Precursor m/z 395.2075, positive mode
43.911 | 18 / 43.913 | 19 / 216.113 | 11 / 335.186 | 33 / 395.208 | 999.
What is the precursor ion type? [M+H]+
Candidate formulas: C22H26N4O3 (-0.7 ppm), C17H26F4N4O2 (+2.6 ppm), C15H31FN6OS2 (+4.4 ppm); 37 CHNOPSFCl formulas within 5 ppm
Molecular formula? C22H26N4O3
Functional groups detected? ester, amide, methoxy, benzene ring, pyridine, pyrazole
Give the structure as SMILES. COC(=O)C(Cc1ccccc1)NC(=O)c1cc(C(C)C)nc2c1c(C)nn2C
Can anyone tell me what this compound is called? EiM08-20278
Which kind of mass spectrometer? Orbitrap ID-X
Energy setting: NCE 20%
